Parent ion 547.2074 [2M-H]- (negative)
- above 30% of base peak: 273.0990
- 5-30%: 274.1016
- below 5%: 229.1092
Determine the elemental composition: C13H14N4O3. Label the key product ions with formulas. 273.0990 C13H13N4O3-; 229.1092 C12H13N4O-. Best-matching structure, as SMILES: Cc1[nH]nc2ncc(C(=O)N3CCC(C(=O)O)C3)cc12. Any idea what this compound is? 1-{3-methyl-2H-pyrazolo[3,4-b]pyridine-5-carbonyl}pyrrolidine-3-carboxylic acid. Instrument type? Bruker timsTOF Pro 2. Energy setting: 20 eV. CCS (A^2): 232.1.
